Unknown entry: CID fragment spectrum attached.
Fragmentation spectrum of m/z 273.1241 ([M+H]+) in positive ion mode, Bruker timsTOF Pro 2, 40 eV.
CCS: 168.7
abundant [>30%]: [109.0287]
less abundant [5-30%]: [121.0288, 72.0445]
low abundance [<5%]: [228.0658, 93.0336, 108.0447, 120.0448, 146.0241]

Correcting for [M+H]+, the parent compound comes out at 273.1241 - 1.0073 = 272.1168 Da.
Mass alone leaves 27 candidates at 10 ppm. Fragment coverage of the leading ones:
C12H17FN2O4 -1.5 ppm, 96%
C15H16N2O3 +2.7 ppm, 100%
C9H17N6O2P +6.5 ppm, 99%
C8H13FN8O2 +8.4 ppm, 96%
C12H20N2O3S -9.7 ppm, 96%
On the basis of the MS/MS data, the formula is C15H16N2O3 (+2.7 ppm; 9 rings and double bonds).
Assign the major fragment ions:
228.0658 C13H10NO3+, loss of dimethylamine or ethylamine (C2H7N)
109.0287 C6H5O2+, loss of C9H12N2O
108.0447 C6H6NO+, loss of C9H11NO2
93.0336 C6H5O+, loss of C9H12N2O2
72.0445 C3H6NO+, loss of C12H11NO2
Result: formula C15H16N2O3, SMILES Cc1ccc(C(=O)Nc2ccc(C(=O)N(C)C)cc2)o1
